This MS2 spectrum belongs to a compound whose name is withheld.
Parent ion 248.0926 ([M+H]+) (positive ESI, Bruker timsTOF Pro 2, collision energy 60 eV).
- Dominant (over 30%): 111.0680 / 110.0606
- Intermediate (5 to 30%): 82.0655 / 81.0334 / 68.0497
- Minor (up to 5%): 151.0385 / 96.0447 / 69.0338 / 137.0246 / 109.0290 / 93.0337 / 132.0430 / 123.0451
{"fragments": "111.0680 C6H9NO+, 110.0606 C6H8NO+, 82.0655 C5H8N+", "formula": "C13H13NO4", "rdbe": "8", "groups": "benzene ring", "smiles": "Cc1nc(COc2ccc3c(c2)OCO3)oc1C"}
